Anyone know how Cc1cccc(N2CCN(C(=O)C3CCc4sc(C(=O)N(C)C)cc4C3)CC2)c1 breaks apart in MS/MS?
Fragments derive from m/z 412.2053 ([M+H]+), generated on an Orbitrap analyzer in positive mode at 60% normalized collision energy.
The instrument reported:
tall:
72.044 [C3H6NO+],134.096 [C9H12N+],177.139 [C11H17N2+],208.079 [C11H14NOS+]
medium:
137.042 [C8H9S+],163.021 [C9H7OS+],175.123 [C11H15N2+],180.084 [C10H14NS+]
short:
119.073 [C8H9N+],120.081 [C8H10N+],135.026 [C8H7S+],151.058 [C9H11S+]
